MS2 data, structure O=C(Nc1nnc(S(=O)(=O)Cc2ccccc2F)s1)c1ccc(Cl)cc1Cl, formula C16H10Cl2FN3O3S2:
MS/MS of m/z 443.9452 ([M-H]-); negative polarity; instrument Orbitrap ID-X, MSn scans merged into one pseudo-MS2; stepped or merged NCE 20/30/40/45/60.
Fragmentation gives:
strong (>30%): 212.9623
medium (5-30%): 57.9756 443.9441 144.9617 41.9984
weak (<5%): 235.9689 151.9908
